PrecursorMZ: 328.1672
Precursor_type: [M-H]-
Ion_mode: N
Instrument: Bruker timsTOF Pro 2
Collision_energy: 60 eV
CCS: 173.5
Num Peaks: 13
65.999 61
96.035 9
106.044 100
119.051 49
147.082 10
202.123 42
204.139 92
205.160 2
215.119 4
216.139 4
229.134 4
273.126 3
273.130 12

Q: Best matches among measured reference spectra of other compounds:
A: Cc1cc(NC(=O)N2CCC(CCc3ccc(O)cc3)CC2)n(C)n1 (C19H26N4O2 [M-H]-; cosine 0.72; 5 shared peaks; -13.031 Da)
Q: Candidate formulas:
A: C10H25ClFN7O2 (+0.8 ppm), C18H23N3O3 (+1.6 ppm), C11H20FN9O2 (+6.3 ppm), C15H27N3O3S (-8.6 ppm); 35 CHNOPSFCl formulas within 10 ppm
Q: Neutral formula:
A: C18H23N3O3
Q: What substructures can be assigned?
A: phenol; urea; benzene ring; piperidine
Q: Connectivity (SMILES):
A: Cc1cc(NC(=O)N2CCC(CCc3ccc(O)cc3)CC2)on1
